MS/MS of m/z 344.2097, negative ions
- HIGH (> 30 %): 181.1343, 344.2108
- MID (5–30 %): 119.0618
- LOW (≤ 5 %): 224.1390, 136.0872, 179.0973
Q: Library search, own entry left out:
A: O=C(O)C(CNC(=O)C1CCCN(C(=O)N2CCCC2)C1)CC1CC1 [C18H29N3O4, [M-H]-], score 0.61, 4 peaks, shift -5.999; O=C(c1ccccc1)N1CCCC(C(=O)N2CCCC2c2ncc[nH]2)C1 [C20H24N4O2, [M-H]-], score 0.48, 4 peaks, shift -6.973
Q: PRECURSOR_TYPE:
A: [M-H]-
Q: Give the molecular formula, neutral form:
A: C18H27N5O2
Q: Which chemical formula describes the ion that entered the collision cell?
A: C18H26N5O2-
Q: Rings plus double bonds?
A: 8
Q: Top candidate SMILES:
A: O=C(NCC1CC1)C1CCCN(C(=O)NC2CCCc3cn[nH]c32)C1
Q: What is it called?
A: N3-(cyclopropylmethyl)-N1-(4,5,6,7-tetrahydro-1H-indazol-7-yl)piperidine-1,3-dicarboxamide
Q: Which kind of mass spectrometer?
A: Bruker timsTOF Pro 2
Q: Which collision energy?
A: 20 eV
Q: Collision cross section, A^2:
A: 182.7
